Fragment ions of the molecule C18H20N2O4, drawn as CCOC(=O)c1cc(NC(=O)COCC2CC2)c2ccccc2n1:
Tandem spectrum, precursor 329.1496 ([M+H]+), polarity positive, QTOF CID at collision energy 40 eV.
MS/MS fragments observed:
143.061(33); 144.045(17);
155.061(74); 169.078(16);
171.092(9); 180.082(9);
182.085(42); 183.056(18);
189.066(15); 195.093(16);
197.108(100); 201.067(62);
209.109(8); 217.098(9);
227.120(9)
